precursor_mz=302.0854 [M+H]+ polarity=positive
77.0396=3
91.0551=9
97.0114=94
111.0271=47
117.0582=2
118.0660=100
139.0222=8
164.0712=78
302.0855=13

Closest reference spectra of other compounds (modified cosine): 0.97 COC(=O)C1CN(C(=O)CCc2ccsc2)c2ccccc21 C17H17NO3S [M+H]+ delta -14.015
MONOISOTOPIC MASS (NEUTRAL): 301.0773
Formula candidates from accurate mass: C10H21Cl2N3OS (-0.4 ppm), C9H15N7OS2 (+0.6 ppm), C16H15NO3S (+2.9 ppm), C10H17F2NO5S (-4.7 ppm), C13H11N5O4 (-9.9 ppm); 44 CHNOPSFCl formulas within 10 ppm
Best-fit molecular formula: C16H15NO3S
Putative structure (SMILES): N1(C(=O)CCc2ccsc2)CC(C(=O)O)c2ccccc21
Instrument: Bruker timsTOF Pro 2
Collision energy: stepped 20/40/60 eV
CCS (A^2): 166.5
